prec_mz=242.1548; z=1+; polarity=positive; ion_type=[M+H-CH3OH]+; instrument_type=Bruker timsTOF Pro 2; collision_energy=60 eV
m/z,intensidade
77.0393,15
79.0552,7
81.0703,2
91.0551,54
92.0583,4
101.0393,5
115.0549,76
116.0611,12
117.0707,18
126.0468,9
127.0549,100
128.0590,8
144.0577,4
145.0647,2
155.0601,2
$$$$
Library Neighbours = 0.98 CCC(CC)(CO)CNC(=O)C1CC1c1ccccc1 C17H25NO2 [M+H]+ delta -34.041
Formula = C17H23NO2
Precursor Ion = C16H20NO+
Fragments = 127.0549 C10H7+; 117.0707 C9H9+; 115.0549 C9H7+; 91.0551 C7H7+; 77.0393 C6H5+
Diagnostic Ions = 91.0551 = benzyl/tropylium; 77.0393 = phenyl
Smiles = COC1(CCNC(=O)C2CC2c2ccccc2)CCC1
